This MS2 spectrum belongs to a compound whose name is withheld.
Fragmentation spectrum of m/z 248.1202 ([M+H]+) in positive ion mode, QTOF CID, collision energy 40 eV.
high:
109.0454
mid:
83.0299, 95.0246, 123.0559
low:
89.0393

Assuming [M+H]+, subtracting the adduct gives 248.1202 - 1.0073 = 247.1129 Da for the neutral.
At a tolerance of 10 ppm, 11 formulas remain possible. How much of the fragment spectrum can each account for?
C10H15F2N3O2 -1.3 ppm, 100%
C13H14FN3O +3.4 ppm, 100%
C6H11F2N9 +9.6 ppm, 100%
Both C13H14FN3O and C6H11F2N9 account for the product ions equally. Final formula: C13H14FN3O (+3.4 ppm, RDBE 8).
How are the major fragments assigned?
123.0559 C6H7N2O+, loss of C7H8FN
109.0454 C7H6F+, loss of C6H9N3O; fluorobenzyl
95.0246 C4H3N2O+, loss of C9H12FN
Likely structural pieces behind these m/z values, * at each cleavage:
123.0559 *C(=O)c1cn(CC)cn1
109.0454 *Cc1ccc(F)cc1
95.0246 *C(=O)c1cn(*)cn1
Top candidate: 1-ethyl-N-[(4-fluorophenyl)methyl]-1H-imidazole-4-carboxamide, C13H14FN3O, SMILES CCn1cnc(C(=O)NCc2ccc(F)cc2)c1
